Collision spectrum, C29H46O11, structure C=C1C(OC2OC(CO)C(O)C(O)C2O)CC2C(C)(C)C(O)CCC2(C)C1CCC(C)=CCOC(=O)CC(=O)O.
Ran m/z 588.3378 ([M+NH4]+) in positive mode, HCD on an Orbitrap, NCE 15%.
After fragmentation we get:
187.148/2% "C14H19+",269.227/94% "C20H29+"
287.237/100% "C20H31O+",305.248/17% "C20H33O2+"
373.238/9% "C23H33O4+",391.248/6% "C23H35O5+"
431.280/2% "C26H39O5+",449.290/4% "C26H41O6+"
